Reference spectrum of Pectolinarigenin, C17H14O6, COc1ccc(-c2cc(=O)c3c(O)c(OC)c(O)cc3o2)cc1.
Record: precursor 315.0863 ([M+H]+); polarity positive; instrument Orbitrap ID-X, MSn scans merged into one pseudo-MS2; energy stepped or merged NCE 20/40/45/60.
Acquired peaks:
strong (>30%): 315.086 300.063
medium (5-30%): 186.016 168.005 140.010 135.044 133.065 112.015
weak (<5%): 272.068 257.045 84.020 71.013 68.997 66.010 56.026
